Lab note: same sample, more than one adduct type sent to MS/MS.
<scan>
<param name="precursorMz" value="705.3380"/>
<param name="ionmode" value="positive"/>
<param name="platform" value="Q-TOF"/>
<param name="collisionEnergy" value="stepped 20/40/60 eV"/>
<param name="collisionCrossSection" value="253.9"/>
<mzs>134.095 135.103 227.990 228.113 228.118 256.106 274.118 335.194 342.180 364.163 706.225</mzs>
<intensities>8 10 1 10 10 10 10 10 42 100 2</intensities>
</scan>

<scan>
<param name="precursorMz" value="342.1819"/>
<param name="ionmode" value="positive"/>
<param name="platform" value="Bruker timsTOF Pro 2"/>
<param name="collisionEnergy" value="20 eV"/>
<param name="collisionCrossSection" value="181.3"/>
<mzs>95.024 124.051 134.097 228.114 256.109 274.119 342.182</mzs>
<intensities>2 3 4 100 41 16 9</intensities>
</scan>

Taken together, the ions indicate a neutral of 341.1744 from 705.3380 as [2M+Na]+; 341.1746 from 342.1819 as [M+H]+.
Question: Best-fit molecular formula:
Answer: C19H23N3O3
Question: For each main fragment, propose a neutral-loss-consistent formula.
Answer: from the [M+H]+ precursor, 274.119 C14H16N3O3+, 256.109 C14H14N3O2+, 228.114 C13H14N3O+, 134.097 C9H12N+
Question: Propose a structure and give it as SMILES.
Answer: CC(CNC(=O)c1ccnn1C1CCCC1)(C(=O)O)c1ccccc1
